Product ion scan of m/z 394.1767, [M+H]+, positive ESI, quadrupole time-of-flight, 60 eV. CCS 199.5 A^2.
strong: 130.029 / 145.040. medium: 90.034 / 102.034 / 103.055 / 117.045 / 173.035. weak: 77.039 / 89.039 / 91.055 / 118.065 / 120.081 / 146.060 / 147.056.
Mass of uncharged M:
393.1689
Composition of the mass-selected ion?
C22H24N3O4+
Which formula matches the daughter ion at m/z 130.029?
C8H4NO+
For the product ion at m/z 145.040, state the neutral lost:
C14H19NO3
Deduce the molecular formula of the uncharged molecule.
C22H23N3O4
SMILES:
CC(C)Cn1nc(C(=O)Nc2cccc(C(C)C(=O)O)c2)c2ccccc2c1=O
